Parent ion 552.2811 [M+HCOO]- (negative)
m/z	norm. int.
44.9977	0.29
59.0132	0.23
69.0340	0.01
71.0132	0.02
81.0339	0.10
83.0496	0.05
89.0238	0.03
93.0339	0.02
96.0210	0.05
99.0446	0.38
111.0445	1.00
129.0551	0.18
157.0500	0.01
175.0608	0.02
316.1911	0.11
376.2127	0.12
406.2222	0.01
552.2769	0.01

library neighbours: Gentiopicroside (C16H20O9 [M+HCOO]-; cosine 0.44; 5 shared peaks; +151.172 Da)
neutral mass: 507.2832
formula: C27H41NO8
np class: Fatty acids > Fatty amides
smiles: CC(=O)OC(C)C=CC(=O)NC1CC(C)C(CC=C(C)C=CC2OC(C)(O)CC3(CO3)C2O)OC1C
reported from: Burkholderia thailandensis
instrument: Orbitrap ID-X
collision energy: stepped or merged NCE 15/20/60
